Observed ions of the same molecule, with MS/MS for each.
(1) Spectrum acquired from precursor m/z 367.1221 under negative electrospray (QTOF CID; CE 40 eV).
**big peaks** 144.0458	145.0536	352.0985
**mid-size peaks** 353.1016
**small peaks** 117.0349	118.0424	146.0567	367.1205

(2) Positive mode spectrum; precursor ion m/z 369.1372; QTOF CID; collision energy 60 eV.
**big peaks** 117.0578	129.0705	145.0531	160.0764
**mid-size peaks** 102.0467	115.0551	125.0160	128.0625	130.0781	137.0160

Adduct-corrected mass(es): 368.1294 from 367.1221 as [M-H]-; 368.1299 from 369.1372 as [M+H]+.
Question: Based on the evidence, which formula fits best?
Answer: C21H21ClN2O2
Question: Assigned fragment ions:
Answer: from the [M+H]+ precursor, 160.0764 C10H10NO+; 130.0781 C10H10+; 129.0705 C10H9+; 125.0160 C7H6Cl+; 117.0578 C8H7N+
Question: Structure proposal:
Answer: COc1ccc2[nH]cc(CC(=O)NCC3(c4cccc(Cl)c4)CC3)c2c1
